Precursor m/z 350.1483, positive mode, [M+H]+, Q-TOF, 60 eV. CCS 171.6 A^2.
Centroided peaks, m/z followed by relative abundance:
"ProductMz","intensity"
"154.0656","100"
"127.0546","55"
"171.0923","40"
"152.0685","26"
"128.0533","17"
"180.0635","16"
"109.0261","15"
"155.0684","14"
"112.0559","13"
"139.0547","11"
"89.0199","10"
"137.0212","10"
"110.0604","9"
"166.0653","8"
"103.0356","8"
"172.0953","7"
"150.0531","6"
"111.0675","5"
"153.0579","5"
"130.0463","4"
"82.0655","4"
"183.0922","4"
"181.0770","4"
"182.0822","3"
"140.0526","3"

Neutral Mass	349.1402
Precursor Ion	C18H19F3N3O+
Fragments	180.0635 C7H9F3NO+, 154.0656 C11H8N+, 152.0685 C6H9F3N+
Formula	C18H18F3N3O
Rdbe	10
Groups	amide, tertiary amine, benzene ring, pyridine, pyrrolidine, trifluoromethyl
Smiles	CN1CC(C(=O)Nc2ncccc2-c2ccccc2)C(C(F)(F)F)C1
